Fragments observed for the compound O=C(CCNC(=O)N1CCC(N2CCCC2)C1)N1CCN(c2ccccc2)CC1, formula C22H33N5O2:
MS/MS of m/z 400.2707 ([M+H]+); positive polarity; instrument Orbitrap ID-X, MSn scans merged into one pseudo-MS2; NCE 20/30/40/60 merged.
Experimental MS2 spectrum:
strong (>30%): 70.0651 113.1074 141.1386
medium (5-30%): 72.0808 84.0807 96.0808
weak (<5%): 68.0494 120.0809 124.1121 139.0868 163.1234 167.1183 238.1551 260.1395
